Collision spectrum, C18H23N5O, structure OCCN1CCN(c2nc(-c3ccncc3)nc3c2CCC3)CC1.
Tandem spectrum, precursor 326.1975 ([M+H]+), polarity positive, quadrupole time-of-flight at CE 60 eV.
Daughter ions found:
(79.0416; 14) [C5H5N+];
(79.0544; 12) [C6H7+];
(80.0491; 10) [C5H6N+];
(92.0498; 14) [C6H6N+];
(105.0448; 15);
(107.0600; 10);
(163.1230; 10);
(196.0873; 65) [C12H10N3+];
(198.1004; 17);
(211.1006; 26);
(212.1175; 8) [C13H14N3+];
(223.0977; 11) [C13H11N4+];
(225.1136; 100) [C13H13N4+];
(237.1135; 15) [C14H13N4+];
(239.1296; 51) [C14H15N4+]
CCS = 183.3
